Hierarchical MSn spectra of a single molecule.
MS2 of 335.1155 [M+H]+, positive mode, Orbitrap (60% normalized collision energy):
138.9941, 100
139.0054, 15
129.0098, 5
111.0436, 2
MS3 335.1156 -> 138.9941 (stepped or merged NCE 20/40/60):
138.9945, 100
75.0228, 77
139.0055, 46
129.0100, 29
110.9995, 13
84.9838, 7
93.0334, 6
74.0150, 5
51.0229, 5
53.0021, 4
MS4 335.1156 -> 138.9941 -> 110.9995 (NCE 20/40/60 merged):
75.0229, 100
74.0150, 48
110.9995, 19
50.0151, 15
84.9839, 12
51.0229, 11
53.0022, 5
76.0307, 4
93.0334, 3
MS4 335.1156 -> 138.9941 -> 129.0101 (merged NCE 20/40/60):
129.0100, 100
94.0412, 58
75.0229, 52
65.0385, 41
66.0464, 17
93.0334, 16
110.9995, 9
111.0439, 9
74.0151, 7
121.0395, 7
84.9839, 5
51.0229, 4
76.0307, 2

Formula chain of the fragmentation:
C17H20ClN2O3+ -(C10H16N2O2)-> C7H4ClO+ -(CO)-> C6H4Cl+
{"formula": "C17H19ClN2O3", "smiles": "CC12CCC(C(=O)N(NC(=O)c3ccccc3Cl)C1=O)C2(C)C"}
